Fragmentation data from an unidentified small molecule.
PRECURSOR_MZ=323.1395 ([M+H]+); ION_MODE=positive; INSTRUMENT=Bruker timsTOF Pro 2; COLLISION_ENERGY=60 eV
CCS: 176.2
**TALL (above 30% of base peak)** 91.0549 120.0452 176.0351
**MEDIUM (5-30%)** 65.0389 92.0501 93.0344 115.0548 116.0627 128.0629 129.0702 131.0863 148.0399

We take [M+H]+, so the intact neutral weighs 323.1395 - 1.0073 = 322.1322 Da.
Q: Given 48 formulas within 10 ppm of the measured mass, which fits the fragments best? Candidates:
C14H21F3N2OS -1.4 ppm, 87%
C19H18N2O3 +1.5 ppm, 98%
C16H19FN2O4 -2.1 ppm, 98%
Rather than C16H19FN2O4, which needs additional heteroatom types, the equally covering C19H18N2O3 is selected (+1.5 ppm, RDBE 12).
How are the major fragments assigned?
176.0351 C9H6NO3+, loss of C10H13N
148.0399 C8H6NO2+, loss of C11H13NO
120.0452 C7H6NO+, loss of C12H13NO2
116.0627 C9H8+, loss of C10H11N2O3
115.0548 C9H7+, loss of C10H12N2O3
92.0501 C6H6N+, loss of C13H13NO3
91.0549 C7H7+, loss of C12H12N2O3; benzyl/tropylium
Fragments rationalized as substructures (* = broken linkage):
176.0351 *C(=O)c1cccc2c1oc(=O)n2C
148.0399 *c1cccc2c1oc(=O)n2C
116.0627 *c1ccccc1CC(*)C
115.0548 *c1ccccc1CC(*)C
Verdict: 3-methyl-7-(3-methyl-1,2,3,4-tetrahydroisoquinoline-2-carbonyl)-2,3-dihydro-1,3-benzoxazol-2-one, formula C19H18N2O3, SMILES CC1Cc2ccccc2CN1C(=O)c1cccc2c1oc(=O)n2C.
